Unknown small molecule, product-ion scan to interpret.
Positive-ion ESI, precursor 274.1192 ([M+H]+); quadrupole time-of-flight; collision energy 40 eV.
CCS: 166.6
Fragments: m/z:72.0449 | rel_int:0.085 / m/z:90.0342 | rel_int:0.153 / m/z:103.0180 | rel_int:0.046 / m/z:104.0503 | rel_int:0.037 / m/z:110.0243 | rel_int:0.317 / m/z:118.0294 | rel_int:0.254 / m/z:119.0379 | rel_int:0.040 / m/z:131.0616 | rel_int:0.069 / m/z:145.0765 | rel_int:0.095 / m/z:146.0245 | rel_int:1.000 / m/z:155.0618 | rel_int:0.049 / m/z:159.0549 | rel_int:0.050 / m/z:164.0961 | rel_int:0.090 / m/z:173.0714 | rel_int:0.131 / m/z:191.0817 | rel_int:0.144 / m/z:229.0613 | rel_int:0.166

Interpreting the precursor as [M+H]+ gives M = 274.1192 - 1.0073, i.e. 273.1119 Da.
The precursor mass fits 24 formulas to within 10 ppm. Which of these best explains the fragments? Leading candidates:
C7H21ClN5O2P -0.8 ppm, 67%
C6H17ClFN7O2 +1.1 ppm, 59%
C14H15N3O3 +2.1 ppm, 100%
C9H16ClN7O +5.3 ppm, 76%
C8H16N7O2P +5.9 ppm, 63%
C14H15N3O3 is favoured by the fragmentation data (+2.1 ppm; RDBE 9).
So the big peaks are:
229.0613 C12H9N2O3+, loss of dimethylamine or ethylamine (C2H7N)
191.0817 C10H11N2O2+, loss of C4H5NO
173.0714 C10H9N2O+, loss of C4H7NO2
146.0245 C8H4NO2+, loss of C6H12N2O
118.0294 C7H4NO+, loss of C7H12N2O2
110.0243 C5H4NO2+, loss of C9H12N2O
90.0342 C6H4N+, loss of C8H12N2O3
What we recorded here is N-[3-(dimethylcarbamoyl)phenyl]-5-methyl-1,2-oxazole-3-carboxamide, with formula C14H15N3O3 and SMILES Cc1cc(C(=O)Nc2cccc(C(=O)N(C)C)c2)no1.
